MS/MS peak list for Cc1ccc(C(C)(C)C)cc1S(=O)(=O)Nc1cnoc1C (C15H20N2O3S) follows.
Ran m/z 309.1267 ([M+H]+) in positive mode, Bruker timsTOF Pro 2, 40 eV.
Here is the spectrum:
77.0393	4
79.0550	5
91.0547	30
93.0700	5
103.0550	5
104.0622	6
105.0704	73
107.0859	13
115.0545	5
116.0620	5
117.0703	46
119.0860	100
131.0855	8
132.0939	78
145.1017	14
147.1173	78
